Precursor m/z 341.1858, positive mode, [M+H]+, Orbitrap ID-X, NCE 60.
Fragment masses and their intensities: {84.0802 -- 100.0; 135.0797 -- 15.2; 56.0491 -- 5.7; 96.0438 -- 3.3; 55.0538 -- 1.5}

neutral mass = 340.1787
precursor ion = C20H25N2O3+
formula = C20H24N2O3
groups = amide; methoxy; benzene ring; pyridine; piperidine
smiles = COc1ccc(CC(=O)N2CCCC(Oc3ccncc3)C2)cc1C
